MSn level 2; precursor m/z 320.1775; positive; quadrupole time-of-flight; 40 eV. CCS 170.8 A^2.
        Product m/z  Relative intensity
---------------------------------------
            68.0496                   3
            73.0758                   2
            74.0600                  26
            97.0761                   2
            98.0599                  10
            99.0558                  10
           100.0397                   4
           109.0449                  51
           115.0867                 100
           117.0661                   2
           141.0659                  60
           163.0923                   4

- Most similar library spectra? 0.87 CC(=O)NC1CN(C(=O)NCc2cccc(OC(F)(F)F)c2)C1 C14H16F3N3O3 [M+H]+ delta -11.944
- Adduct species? [M+H]+
- What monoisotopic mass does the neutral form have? 319.1696
- Formula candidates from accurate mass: C17H22FN3O2 (+1.9 ppm), C16H27ClFNO2 (-3.8 ppm), C12H20F3N7 (-9.4 ppm); 21 CHNOPSFCl formulas within 10 ppm
- State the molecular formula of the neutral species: C17H22FN3O2
- Interpreted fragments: 141.0659 C6H9N2O2+, 115.0867 C5H11N2O+, 109.0449 C7H6F+
- What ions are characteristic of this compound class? 109.0449 = fluorobenzyl
- Double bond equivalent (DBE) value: 8
- Predicted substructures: amide; urea; benzene ring; aryl fluoride
- Structure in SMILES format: CC(=O)NC1CN(C(=O)NCC2(c3ccc(F)cc3)CCC2)C1
- Annotated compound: 3-acetamido-N-{[1-(4-fluorophenyl)cyclobutyl]methyl}azetidine-1-carboxamide
